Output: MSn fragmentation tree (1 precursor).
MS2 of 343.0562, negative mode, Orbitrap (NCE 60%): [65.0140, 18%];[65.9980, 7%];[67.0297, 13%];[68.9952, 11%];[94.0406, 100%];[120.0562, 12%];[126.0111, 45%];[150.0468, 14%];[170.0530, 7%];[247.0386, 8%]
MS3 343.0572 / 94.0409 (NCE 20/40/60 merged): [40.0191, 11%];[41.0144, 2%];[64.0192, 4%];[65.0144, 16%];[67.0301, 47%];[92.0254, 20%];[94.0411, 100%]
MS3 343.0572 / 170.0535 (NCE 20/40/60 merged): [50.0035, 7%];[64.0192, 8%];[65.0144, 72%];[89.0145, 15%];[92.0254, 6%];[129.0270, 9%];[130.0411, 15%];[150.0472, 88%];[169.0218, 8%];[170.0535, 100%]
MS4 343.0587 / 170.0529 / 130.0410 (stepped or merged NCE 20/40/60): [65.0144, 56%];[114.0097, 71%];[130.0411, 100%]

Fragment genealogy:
C14H11ClF3N4O-, minus C10H7ClF3NO gives C4H4N3-
C14H11ClF3N4O-, minus C7H5ClFNO gives C7H6F2N3-, minus F2H2 gives C7H4N3-
By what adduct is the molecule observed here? [M-H]-. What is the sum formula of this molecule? C14H12ClF3N4O. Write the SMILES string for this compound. c1nn2c(c1C(=O)Nc1ccc(Cl)cc1)NCCC2C(F)(F)F.
